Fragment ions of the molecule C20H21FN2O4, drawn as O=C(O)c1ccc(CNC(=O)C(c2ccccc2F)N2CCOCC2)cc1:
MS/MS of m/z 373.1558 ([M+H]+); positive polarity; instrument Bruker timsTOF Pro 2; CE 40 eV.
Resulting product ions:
mz=103.055 y=0.02,
mz=107.050 y=0.02,
mz=109.045 y=0.04,
mz=123.061 y=0.05,
mz=135.044 y=0.19,
mz=150.063 y=0.07,
mz=194.098 y=1.00,
mz=229.066 y=0.06,
mz=258.093 y=0.05
